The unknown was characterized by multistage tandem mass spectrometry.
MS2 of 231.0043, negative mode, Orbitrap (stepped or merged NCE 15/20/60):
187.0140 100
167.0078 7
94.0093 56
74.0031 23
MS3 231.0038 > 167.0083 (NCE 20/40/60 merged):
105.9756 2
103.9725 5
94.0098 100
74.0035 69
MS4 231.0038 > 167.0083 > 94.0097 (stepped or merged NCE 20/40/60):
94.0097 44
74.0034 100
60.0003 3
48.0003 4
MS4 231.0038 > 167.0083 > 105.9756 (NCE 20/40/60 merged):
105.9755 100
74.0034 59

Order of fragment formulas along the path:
C8H5F2N2O2S- -(CHFO2)-> C7H4FN2S- -(C2H4FN)-> C5NS-
Precursor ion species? [M-H]-
Suggest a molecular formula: C8H6F2N2O2S
Predicted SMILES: Cn1nc(C(F)F)c2cc(C(=O)O)sc21
Name: 3-(difluoromethyl)-1-methyl-1H-thieno[2,3-c]pyrazole-5-carboxylic acid
